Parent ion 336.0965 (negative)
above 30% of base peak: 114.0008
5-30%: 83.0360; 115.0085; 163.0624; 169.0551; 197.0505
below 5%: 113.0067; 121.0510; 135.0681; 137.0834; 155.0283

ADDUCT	[M-H]-
FORMULA	C14H19N5OS2
PRECURSOR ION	C14H18N5OS2-
SMILES	CC(C)C(Sc1nnc(N)[nH]1)C(=O)N1CCc2sccc2C1
NAME	2-[(5-amino-4H-1,2,4-triazol-3-yl)sulfanyl]-3-methyl-1-{4H,5H,6H,7H-thieno[3,2-c]pyridin-5-yl}butan-1-one
INSTRUMENT	Bruker timsTOF Pro 2
COLLISION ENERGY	40 eV
CCS	179.6
